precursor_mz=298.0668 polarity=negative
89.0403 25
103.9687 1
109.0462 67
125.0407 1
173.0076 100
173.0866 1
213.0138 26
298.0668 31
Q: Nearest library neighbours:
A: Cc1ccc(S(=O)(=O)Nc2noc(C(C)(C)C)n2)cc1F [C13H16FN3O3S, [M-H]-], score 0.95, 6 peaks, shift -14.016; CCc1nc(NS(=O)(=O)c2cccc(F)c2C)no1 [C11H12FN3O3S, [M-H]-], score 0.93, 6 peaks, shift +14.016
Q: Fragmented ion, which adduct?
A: [M-H]-
Q: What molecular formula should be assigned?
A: C12H14FN3O3S
Q: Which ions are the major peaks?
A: 173.0076 C7H6FO2S-; 109.0462 C7H6F-
Q: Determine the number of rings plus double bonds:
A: 7
Q: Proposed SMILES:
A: Cc1c(F)cccc1S(=O)(=O)Nc1noc(C(C)C)n1
Q: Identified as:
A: 3-fluoro-2-methyl-N-[5-(propan-2-yl)-1,2,4-oxadiazol-3-yl]benzene-1-sulfonamide
Q: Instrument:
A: Bruker timsTOF Pro 2
Q: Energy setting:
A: stepped 20/40/60 eV
Q: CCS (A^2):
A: 164.7
